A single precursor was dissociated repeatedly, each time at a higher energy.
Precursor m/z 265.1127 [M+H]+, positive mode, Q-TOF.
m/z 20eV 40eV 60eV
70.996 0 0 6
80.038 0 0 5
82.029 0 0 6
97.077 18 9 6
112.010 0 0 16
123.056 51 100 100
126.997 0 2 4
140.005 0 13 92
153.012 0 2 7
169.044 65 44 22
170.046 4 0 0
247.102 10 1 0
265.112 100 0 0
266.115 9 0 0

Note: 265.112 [C12H17N4OS+] is the top peak at low CE, replaced by 123.056 [C6H7N2O+] once the energy is high.
{"fragments": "169.044 C7H9N2OS+; 140.005 C5H4N2OS+; 123.056 C6H7N2O+; 112.010 C4H4N2S+; 97.077 C5H9N2+", "formula": "C12H16N4OS", "smiles": "c1(C(=O)Nc2nc(CCC)cs2)cc(C)nn1C"}
